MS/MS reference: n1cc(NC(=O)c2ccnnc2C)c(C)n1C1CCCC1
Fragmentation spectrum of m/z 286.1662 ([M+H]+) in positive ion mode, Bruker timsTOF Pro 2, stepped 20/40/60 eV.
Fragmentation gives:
strong (>30%): 218.1044 [C10H12N5O+] 286.1667 [C15H20N5O+]
medium (5-30%): 94.0531 [C5H6N2+] 95.0607 [C5H7N2+] 121.0402 [C6H5N2O+] 124.0511 [C5H6N3O+]
weak (<5%): 93.0453 [C5H5N2+] 96.0559 [C4H6N3+] 98.0717 [C4H8N3+] 201.0777 [C10H9N4O+]
Collision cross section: 171.8
